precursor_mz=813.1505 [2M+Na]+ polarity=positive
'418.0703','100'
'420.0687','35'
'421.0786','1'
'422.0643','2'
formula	C18H19Cl2N3O3
precursor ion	C36H38Cl4N6NaO6+
instrument	Bruker timsTOF Pro 2
collision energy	20/40/60 eV combined
ccs	271.6
